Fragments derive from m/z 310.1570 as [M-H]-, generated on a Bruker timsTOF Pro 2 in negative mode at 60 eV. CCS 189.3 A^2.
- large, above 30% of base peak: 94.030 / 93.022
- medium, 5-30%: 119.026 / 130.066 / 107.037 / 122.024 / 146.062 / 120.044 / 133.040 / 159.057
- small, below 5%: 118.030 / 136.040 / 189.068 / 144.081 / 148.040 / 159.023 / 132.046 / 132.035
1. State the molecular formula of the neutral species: C18H21N3O2
2. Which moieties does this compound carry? amide, aniline nitrogen, benzene ring, pyridine, piperazine
3. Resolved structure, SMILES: C1CN(C(=O)c2cc[nH]c(=O)c2)CCN1c1cccc(C)c1C
